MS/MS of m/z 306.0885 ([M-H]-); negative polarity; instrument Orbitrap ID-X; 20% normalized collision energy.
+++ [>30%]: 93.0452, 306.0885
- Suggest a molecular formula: C17H13N3O3
- Product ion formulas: 93.0452 C5H5N2-
- Tentative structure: O=C(Nc1ccccc1C(=O)Nc1ccncc1)c1ccco1
